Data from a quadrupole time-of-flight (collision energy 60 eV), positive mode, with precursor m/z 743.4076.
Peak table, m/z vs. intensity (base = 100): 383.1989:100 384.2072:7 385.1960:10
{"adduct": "[2M+Na]+", "formula": "C17H32N2O4S"}
